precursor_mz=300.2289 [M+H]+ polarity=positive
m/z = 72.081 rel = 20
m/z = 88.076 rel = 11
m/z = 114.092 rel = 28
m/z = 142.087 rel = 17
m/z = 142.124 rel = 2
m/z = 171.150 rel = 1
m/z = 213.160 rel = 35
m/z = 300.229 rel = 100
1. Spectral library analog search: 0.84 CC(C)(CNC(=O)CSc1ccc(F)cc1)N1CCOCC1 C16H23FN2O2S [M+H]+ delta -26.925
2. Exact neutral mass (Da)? 299.2209
3. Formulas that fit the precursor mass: C15H29N3O3 (+2.4 ppm), C13H26FN7 (-5.8 ppm), C15H29F4N (-6.6 ppm); 5 CHNOPSFCl formulas within 10 ppm
4. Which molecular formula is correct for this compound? C15H29N3O3
5. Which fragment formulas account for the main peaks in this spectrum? 213.160 C11H21N2O2+, 114.092 C6H12NO+, 72.081 C4H10N+
6. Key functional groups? amide; tertiary amine; morpholine
7. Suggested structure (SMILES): C(NC(=O)C(NC(C)=O)C(C)C)C(C)(C)N1CCOCC1
8. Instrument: Bruker timsTOF Pro 2
9. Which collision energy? 20/40/60 eV combined
10. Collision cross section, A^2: 166.0
